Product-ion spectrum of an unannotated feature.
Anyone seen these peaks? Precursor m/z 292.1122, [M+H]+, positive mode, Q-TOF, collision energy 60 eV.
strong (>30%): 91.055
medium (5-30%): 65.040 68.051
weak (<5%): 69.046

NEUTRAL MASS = 291.1041
PRECURSOR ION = C14H18N3O2S+
FRAGMENTS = 91.055 C7H7+, 68.051 C4H6N+
FORMULA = C14H17N3O2S
RDBE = 8
GROUPS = sulfonamide; benzene ring; pyrrolidine; pyrazole
SMILES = Cc1ccc(S(=O)(=O)N2CCC(n3cccn3)C2)cc1
